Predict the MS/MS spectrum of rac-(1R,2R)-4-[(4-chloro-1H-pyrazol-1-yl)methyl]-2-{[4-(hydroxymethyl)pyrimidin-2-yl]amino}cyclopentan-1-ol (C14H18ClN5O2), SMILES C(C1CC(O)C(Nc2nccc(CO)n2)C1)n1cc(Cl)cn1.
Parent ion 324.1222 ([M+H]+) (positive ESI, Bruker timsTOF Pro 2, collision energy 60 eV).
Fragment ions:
- Intermediate (5-30%): 67.0416 [C4H5N+] 80.0491 [C5H6N+] 96.0549 [C4H6N3+] 104.0452 108.0579 134.0688 145.0777 146.0732 170.0679 171.0765 174.0997 174.1039
- Dominant (above 30% of base peak): 77.0377 [C6H5+] 79.0540 [C6H7+] 81.0445 [C4H5N2+]
Collision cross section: 173.0
